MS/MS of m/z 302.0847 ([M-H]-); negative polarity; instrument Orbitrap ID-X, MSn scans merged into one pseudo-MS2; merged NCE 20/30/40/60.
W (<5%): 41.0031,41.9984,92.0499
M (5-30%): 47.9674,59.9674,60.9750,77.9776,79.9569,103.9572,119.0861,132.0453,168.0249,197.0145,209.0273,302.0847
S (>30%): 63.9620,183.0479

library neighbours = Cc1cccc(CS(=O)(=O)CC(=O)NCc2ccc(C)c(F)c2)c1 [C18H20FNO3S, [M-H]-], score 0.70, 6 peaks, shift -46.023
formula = C16H17NO3S
smiles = Cc1ccc(CS(=O)(=O)CC(=O)Nc2ccccc2)cc1
name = 2-[(4-methylbenzyl)sulfonyl]-N-phenylacetamide
